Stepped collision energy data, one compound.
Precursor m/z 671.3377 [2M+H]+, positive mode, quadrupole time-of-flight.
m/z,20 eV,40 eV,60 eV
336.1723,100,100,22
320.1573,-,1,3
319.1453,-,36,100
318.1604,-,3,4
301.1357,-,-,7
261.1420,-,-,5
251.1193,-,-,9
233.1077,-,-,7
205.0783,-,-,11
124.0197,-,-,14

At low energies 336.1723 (C17H23FN3O3+) dominates the spectrum; 319.1453 (C17H20FN2O3+) does so at high energies.
formula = C17H22FN3O3
smiles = O1CCC(C(N)=O)C1CC1CCN(C(=O)c2ccncc2F)CC1
